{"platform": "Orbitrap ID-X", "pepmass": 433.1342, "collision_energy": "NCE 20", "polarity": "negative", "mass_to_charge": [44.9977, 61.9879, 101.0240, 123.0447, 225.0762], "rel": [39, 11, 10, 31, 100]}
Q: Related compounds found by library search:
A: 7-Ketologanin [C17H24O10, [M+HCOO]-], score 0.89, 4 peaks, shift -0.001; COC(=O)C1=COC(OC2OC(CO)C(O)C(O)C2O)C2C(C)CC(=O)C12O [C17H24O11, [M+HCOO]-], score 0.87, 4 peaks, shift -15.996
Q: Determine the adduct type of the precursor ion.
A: [M+HCOO]-
Q: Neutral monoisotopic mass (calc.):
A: 388.1369
Q: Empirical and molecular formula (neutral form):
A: C17H24O10
Q: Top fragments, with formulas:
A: 225.0762 C11H13O5-, 123.0447 C7H7O2-, 44.9977 CHO2-
Q: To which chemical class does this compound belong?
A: Terpene glycosides
Q: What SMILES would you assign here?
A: COC(=O)C1=COC(OC2OC(CO)C(O)C(O)C2O)C2C(CO)=CCC12
Q: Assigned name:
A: Geniposide
